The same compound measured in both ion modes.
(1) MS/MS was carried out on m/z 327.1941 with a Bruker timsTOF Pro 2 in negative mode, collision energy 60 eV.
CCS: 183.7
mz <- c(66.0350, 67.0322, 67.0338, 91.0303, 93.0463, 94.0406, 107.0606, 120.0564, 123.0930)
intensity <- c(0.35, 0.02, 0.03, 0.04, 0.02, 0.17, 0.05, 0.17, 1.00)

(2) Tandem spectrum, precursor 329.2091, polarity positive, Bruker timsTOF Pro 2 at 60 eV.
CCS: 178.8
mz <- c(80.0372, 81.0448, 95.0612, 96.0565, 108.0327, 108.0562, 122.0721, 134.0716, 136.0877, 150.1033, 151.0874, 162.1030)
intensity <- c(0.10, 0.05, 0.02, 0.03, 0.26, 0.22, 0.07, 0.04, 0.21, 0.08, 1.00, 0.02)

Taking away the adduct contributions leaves 328.2014 from 327.1941 as [M-H]-; 328.2018 from 329.2091 as [M+H]+.
formula	C17H24N6O
fragments	from the [M+H]+ precursor, 151.0874 C8H11N2O+; 150.1033 C8H12N3+; 136.0877 C7H10N3+; 108.0562 C5H6N3+; 80.0372 C4H4N2+
name	1-[3-(2-methylpropyl)-1H-pyrazole-5-carbonyl]-4-(pyridazin-3-yl)-1,4-diazepane
smiles	CC(C)Cc1cc(C(=O)N2CCCN(c3cccnn3)CC2)[nH]n1
